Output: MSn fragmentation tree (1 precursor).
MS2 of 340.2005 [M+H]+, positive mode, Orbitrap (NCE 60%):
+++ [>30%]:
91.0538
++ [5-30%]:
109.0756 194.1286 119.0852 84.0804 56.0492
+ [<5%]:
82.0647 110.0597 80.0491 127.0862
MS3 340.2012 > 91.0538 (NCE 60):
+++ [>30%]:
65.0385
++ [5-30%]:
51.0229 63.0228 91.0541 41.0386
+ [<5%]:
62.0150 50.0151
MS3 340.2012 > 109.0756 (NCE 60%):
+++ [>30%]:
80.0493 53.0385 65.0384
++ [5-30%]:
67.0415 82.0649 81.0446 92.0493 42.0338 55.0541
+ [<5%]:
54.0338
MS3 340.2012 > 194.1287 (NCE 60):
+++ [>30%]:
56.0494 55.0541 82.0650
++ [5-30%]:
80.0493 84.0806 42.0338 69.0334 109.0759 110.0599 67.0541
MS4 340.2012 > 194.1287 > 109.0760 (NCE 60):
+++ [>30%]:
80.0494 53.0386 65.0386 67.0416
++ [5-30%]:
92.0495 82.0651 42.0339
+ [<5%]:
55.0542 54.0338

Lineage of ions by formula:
C20H26N3O2+ -(C13H19N3O2)-> C7H7+
C20H26N3O2+ -(C14H17NO2)-> C6H9N2+
C20H26N3O2+ -(C10H10O)-> C10H16N3O+ -(C4H7NO)-> C6H9N2+
FORMULA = C20H25N3O2
SMILES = CCC(C(=O)N1CCC(c2nnc(C3CC3)o2)CC1)c1ccccc1
